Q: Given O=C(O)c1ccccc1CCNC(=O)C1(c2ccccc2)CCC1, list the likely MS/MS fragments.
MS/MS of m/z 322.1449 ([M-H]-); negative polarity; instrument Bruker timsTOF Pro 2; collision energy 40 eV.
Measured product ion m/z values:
- Major (above 30% of base peak): 103.055
- Moderate (5-30%): 91.055 131.086 147.045
- Minor (below 5%): 294.111
